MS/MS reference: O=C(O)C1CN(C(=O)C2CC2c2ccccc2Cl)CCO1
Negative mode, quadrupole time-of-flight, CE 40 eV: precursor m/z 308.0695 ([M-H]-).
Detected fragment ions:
large [above 30% of base peak] | 130.0508 [C5H8NO3-]
medium [5-30%] | 130.0637 204.0212 [C11H7ClNO-] 220.0506 308.0722 [C15H15ClNO4-]
